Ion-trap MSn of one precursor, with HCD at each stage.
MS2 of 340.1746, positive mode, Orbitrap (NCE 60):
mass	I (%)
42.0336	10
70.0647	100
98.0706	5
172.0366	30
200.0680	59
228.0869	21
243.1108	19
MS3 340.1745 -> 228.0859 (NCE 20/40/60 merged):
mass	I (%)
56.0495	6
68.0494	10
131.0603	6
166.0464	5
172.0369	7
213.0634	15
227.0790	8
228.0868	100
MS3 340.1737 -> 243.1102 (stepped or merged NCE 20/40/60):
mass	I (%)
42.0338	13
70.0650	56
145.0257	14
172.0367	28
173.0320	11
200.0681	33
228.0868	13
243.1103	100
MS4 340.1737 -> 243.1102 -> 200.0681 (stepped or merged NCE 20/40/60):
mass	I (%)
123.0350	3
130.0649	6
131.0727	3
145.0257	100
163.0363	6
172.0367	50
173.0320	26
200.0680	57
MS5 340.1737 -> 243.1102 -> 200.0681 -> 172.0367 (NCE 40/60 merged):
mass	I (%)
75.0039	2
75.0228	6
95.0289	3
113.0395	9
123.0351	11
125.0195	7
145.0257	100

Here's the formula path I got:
C16H21F3N5+ -(C5H10N3)-> C11H11F3N2+
C16H21F3N5+ -(C4H7N3)-> C12H14F3N2+ -(C2H5N)-> C10H9F3N+ -(C2H4)-> C8H5F3N+
{"adduct": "[M+H]+", "formula": "C16H20F3N5", "smiles": "Cc1nnc(CN2CCN(c3cccc(C(F)(F)F)c3)CC2)n1C", "name": "1-[(4,5-dimethyl-4H-1,2,4-triazol-3-yl)methyl]-4-[3-(trifluoromethyl)phenyl]piperazine"}
